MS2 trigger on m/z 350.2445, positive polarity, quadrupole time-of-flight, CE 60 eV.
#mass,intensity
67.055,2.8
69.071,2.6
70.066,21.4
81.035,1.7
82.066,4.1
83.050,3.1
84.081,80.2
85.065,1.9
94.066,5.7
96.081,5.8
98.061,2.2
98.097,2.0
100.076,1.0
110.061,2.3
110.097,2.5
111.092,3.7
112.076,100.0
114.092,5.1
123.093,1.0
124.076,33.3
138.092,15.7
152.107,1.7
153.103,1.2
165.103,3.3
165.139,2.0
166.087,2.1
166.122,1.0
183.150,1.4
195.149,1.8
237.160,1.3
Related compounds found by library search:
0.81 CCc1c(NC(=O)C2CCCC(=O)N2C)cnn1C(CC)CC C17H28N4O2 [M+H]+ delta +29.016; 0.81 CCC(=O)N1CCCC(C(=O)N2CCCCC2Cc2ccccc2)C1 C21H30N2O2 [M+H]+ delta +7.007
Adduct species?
[M+H]+
Which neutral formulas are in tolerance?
C16H32FN3O4 (-1.3 ppm), C19H31N3O3 (+2.0 ppm), C17H36NO4P (-2.8 ppm); 17 CHNOPSFCl formulas within 10 ppm
Elemental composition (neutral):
C19H31N3O3
Main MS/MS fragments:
124.076 C7H10NO+, 112.076 C6H10NO+, 84.081 C5H10N+
Functional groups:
amide, tertiary amine, piperidine
Write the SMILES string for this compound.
O=C(NCC1CC1)C1CCCN(C(=O)C2CN(C3CCOCC3)C2)C1
